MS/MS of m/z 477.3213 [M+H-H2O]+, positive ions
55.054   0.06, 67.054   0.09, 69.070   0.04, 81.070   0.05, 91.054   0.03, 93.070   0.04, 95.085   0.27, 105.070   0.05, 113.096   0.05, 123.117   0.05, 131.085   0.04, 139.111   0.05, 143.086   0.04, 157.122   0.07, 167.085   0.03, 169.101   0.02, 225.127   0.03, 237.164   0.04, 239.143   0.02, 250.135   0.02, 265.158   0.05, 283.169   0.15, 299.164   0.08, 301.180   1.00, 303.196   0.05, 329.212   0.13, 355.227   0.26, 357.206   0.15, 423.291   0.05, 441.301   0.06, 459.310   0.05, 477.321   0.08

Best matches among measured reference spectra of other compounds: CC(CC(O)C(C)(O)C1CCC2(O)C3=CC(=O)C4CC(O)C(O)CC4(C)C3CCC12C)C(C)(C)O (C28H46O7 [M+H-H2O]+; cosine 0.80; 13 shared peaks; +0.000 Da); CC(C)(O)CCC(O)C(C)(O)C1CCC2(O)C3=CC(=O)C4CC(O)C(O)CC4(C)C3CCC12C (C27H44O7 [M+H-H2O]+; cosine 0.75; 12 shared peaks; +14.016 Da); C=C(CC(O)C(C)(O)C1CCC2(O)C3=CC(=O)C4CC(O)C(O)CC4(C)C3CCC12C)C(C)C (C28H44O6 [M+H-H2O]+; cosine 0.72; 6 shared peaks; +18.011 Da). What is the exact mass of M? 494.3244. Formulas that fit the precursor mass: C28H46O7 (+0.5 ppm), C25H38N10O (+3.2 ppm), C24H45F3N4OS (-4.1 ppm); 41 CHNOPSFCl formulas within 5 ppm. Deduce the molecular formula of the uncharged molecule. C28H46O7. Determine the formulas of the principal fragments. 357.206 C22H29O4+; 355.227 C23H31O3+; 329.212 C21H29O3+; 301.180 C19H25O3+; 299.164 C19H23O3+; 283.169 C19H23O2+; 95.085 C7H11+; 67.054 C5H7+. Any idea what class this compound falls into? Lipids and lipid-like molecules > Steroids and steroid derivatives > Bile acids, alcohols and derivatives. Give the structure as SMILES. CC(C)C(C)(O)CC(O)C(C)(O)C1CCC2(O)C3=CC(=O)C4CC(O)C(O)CC4(C)C3CCC12C. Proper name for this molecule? Panuosterone. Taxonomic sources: Tapinella panuoides. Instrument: Orbitrap ID-X, MSn scans merged into one pseudo-MS2. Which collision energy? stepped or merged NCE 20/30/40/60.
